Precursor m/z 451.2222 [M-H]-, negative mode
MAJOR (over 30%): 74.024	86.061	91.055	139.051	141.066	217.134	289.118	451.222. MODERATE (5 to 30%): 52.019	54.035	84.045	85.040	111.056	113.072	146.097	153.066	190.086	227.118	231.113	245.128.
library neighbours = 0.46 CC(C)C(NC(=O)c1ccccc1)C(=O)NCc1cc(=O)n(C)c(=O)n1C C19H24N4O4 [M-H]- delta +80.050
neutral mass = 452.2311
formula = C26H32N2O5
fragments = 141.066 C6H9N2O2-, 139.051 C6H7N2O2-, 91.055 C7H7-, 86.061 C4H8NO-, 74.024 C2H4NO2-
class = Peptoid-peptide hybrids
name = Delapril
smiles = CCOC(=O)C(CCc1ccccc1)NC(C)C(=O)N(CC(=O)O)C1Cc2ccccc2C1
instrument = Orbitrap ID-X, MSn scans merged into one pseudo-MS2
collision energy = stepped or merged NCE 20/30/40/60
